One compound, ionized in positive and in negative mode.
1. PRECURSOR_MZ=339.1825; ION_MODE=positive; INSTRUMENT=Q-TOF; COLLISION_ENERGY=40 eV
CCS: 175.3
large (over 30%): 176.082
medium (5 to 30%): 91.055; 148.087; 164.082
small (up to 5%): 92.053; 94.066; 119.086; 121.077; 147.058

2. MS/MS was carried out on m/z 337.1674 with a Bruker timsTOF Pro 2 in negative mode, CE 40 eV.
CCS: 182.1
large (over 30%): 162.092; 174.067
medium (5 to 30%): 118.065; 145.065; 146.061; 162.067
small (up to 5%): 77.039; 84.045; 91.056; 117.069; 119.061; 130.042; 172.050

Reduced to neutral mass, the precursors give 338.1752 from 339.1825 as [M+H]+, 338.1747 from 337.1674 as [M-H]-.
formula	C19H22N4O2
fragments	from the [M-H]- precursor, 174.067 C9H8N3O-, 162.092 C10H12NO-, 162.067 C8H8N3O-, 145.065 C10H9O-, 118.065 C8H8N-
smiles	Cc1nc2cc(=O)[nH]n2c(C)c1CNC(=O)C(C)Cc1ccccc1
